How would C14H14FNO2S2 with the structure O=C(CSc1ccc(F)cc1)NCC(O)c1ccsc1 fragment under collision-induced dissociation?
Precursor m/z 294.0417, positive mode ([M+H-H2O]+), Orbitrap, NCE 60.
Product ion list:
44.9793/41 <CHS+>
65.0385/6
80.0494/2
82.0650/4
93.0572/43
97.0106/31 <C5H5S+>
99.0263/48 <C5H7S+>
109.0106/10 <C6H5S+>
123.0262/6 <C7H7S+>
126.0372/100 <C6H8NS+>
132.0444/19
141.0169/34 <C7H6FS+>
149.0293/3 <C8H7NS+>
182.0415/14
